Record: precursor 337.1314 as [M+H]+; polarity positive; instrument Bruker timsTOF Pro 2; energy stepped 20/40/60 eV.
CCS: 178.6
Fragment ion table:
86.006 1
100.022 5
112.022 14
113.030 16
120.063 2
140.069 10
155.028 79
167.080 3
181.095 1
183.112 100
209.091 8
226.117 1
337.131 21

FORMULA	C13H19F3N4OS
SMILES	Cc1ncc(CNC(=O)N2CCN(C(C)C(F)(F)F)CC2)s1
